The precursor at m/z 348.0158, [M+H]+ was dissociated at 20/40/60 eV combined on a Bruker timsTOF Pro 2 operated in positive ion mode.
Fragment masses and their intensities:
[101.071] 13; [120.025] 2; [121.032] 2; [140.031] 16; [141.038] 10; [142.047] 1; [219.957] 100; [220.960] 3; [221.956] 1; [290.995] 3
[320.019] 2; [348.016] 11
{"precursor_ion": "C12H13BrF2N3O2+", "fragments": "219.957 C7H5BrF2N+, 141.038 C7H5F2N+, 140.031 C7H4F2N+, 101.071 C4H9N2O+", "formula": "C12H12BrF2N3O2", "rdbe": "7", "groups": "amide; lactam; aniline nitrogen; benzene ring; piperazine; aryl fluoride; aryl bromide", "smiles": "O=C1CN(C(=O)CNc2c(F)cc(F)cc2Br)CCN1", "name": "4-{2-[(2-bromo-4,6-difluorophenyl)amino]acetyl}piperazin-2-one"}
